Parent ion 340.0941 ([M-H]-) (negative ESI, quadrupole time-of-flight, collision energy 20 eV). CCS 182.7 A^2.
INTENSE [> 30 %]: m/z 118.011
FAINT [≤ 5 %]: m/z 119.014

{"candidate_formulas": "C15H17F2N3O2S (+1.2 ppm), C9H20Cl2F3N5O (+4.9 ppm), C16H18F2NO3P (+6.3 ppm); 79 CHNOPSFCl formulas within 10 ppm", "formula": "C15H17F2N3O2S", "fragments": "118.011 C4H2F2NO-", "smiles": "c1(C2CC2)nc(C)c(C(=O)NC(C)(C)c2cc(C(F)F)on2)s1"}
